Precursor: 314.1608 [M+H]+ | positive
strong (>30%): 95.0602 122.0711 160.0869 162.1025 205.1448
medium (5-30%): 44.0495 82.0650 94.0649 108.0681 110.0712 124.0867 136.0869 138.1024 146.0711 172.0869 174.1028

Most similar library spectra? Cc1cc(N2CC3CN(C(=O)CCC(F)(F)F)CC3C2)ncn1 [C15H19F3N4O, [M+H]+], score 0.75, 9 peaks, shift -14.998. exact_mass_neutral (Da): 313.1539. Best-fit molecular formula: C16H19N5O2. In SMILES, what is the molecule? C1C2CN(c3ccc(C)nn3)CC2CN1C(=O)c1cc(C)on1. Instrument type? Orbitrap ID-X. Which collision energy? NCE 60.
